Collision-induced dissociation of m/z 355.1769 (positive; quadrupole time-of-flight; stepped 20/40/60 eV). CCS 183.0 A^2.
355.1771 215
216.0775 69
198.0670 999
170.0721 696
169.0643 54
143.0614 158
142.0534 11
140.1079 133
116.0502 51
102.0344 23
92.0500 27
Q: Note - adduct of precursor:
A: [M+H]+
Q: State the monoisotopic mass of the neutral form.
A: 354.1692
Q: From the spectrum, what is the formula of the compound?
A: C19H22N4O3
Q: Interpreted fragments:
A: 198.0670 C11H8N3O+, 170.0721 C10H8N3+, 143.0614 C9H7N2+
Q: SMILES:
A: O=C(O)CCC1CCCCN1C(=O)c1cccc(Nc2cnccn2)c1
